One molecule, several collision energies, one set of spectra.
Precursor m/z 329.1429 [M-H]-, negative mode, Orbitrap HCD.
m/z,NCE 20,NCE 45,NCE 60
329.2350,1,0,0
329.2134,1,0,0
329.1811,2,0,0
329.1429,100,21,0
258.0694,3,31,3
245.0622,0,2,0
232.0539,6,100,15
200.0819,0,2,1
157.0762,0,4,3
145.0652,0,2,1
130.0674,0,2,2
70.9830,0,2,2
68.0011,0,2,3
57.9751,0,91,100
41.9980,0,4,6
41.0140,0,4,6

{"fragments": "258.0694 C13H12N3OS-; 232.0539 C11H10N3OS-", "formula": "C17H22N4OS", "smiles": "Cc1ccccc1Cc1n[nH]c(SCCN2CCCC2)nc1=O"}
